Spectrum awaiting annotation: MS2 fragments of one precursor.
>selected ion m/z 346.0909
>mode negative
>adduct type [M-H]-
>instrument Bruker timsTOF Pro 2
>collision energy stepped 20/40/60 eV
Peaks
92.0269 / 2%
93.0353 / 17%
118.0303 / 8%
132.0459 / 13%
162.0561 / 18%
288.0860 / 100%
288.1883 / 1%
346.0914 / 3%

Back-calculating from [M-H]-, 346.0909 + 1.0073 yields a neutral mass of 347.0982 Da.
10 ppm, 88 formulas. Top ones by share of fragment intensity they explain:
C15H16F3NO5 +0.3 ppm, 99%
C21H17NO2S +0.5 ppm, 99%
C13H13N7O5 +1.0 ppm, 99%
C10H14FN7O6 -2.3 ppm, 99%
C13H21N3O4S2 +2.4 ppm, 99%
No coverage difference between C15H16F3NO5 and C13H13N7O5 was observed; formula = C15H16F3NO5 (+0.3 ppm, RDBE 7).
Peak-by-peak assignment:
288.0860 C13H13F3NO3-, loss of C2H2O2
162.0561 C9H8NO2-, loss of C6H7F3O3
132.0459 C8H6NO-, loss of C7H9F3O4
118.0303 C7H4NO-, loss of C8H11F3O4
Cleaved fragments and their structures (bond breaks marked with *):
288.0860 *Oc1ccc(C(=O)N2CCOCC2CC(F)(F)F)cc1
The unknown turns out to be 2-{4-[3-(2,2,2-trifluoroethyl)morpholine-4-carbonyl]phenoxy}acetic acid; its formula is C15H16F3NO5 and its SMILES is O=C(O)COc1ccc(C(=O)N2CCOCC2CC(F)(F)F)cc1.
